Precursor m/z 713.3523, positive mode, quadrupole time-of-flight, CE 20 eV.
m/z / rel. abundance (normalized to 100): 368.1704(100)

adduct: [2M+Na]+
formula: C17H23N5O3
